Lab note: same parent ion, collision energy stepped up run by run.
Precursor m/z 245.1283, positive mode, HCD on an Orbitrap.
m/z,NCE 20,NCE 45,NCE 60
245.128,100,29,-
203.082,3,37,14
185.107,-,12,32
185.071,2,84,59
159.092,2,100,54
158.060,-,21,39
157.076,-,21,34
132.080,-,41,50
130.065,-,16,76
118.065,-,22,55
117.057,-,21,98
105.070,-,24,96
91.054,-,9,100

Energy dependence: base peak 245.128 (C14H17N2O2+) at low CE -> 91.054 (C7H7+) at high CE.
- State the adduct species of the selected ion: [M+H]+
- MolecularFormula: C14H16N2O2
- Proposed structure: Cc1ccc(-n2ncc(C(=O)O)c2C(C)C)cc1
